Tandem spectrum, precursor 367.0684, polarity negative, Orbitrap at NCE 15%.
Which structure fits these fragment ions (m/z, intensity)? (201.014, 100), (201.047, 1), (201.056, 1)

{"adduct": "[M-H]-", "formula": "C15H14F2N4O3S", "smiles": "CN1c2ccc(F)cc2N(CCNC(=O)c2ccncc2F)S1(=O)=O"}
